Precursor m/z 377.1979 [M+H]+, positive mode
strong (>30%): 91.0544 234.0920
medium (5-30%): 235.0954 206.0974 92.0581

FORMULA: C22H24N4O2
FRAGMENTS: 234.0920 C16H12NO+, 206.0974 C15H12N+, 91.0544 C7H7+
SMILES: NC(=O)CN1CCN(C(=O)c2cn(Cc3ccccc3)c3ccccc23)CC1
NAME: 2-[4-(1-benzyl-1H-indole-3-carbonyl)piperazin-1-yl]acetamide
INSTRUMENT: Bruker timsTOF Pro 2
COLLISION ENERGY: 40 eV
CCS: 200.0
